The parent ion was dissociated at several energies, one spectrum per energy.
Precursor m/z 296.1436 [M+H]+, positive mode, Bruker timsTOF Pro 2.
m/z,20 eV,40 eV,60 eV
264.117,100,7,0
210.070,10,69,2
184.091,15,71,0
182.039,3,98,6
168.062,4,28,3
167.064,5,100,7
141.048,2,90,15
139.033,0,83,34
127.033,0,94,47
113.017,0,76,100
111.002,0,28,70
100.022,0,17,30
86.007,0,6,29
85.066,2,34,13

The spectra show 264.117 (C13H18N3OS+) as the strongest signal at low energy, with 113.017 (C4H5N2S+) taking its place at high energy.
{"formula": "C14H21N3O2S", "smiles": "C1CC1C(OC)C(=O)N1CCCN(c2nccs2)CC1"}
